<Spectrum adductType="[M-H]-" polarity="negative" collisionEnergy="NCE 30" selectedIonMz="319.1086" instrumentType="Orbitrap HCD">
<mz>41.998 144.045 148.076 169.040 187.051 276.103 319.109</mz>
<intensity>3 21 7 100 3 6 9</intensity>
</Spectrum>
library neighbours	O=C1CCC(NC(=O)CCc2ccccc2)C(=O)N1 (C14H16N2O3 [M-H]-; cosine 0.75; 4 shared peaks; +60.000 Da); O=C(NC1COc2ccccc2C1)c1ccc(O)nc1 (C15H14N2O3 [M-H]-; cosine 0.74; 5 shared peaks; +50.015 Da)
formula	C19H16N2O3
fragments	169.040 C10H5N2O-; 148.076 C9H10NO-; 144.045 C9H6NO-
smiles	CC1Oc2ccccc2C1NC(=O)c1c[nH]c(=O)c2ccccc12
